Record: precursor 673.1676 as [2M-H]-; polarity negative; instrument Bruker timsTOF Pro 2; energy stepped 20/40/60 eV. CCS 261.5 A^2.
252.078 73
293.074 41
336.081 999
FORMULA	C18H15N3O2S
PRECURSOR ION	C36H29N6O4S2-
RDBE	13
SMILES	N(Cc1ccncc1)C(=O)c1ccc(NC(=O)c2ccsc2)cc1
